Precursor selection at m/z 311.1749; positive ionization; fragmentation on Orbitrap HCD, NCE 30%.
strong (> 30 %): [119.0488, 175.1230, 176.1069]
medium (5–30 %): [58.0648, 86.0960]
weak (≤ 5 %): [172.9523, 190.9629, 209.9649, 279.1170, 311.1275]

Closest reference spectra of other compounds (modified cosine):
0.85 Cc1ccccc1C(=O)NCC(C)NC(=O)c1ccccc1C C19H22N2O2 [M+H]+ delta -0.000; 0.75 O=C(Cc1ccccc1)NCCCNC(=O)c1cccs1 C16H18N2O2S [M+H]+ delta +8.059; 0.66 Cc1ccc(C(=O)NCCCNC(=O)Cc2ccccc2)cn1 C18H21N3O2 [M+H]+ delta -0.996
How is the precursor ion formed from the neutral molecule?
[M+H]+
Give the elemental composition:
C19H22N2O2
Which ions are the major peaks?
176.1069 C11H14NO+, 175.1230 C11H15N2+, 119.0488 C8H7O+, 58.0648 C3H8N+
Structure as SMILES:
Cc1cccc(C(=O)NCC(C)NC(=O)c2cccc(C)c2)c1
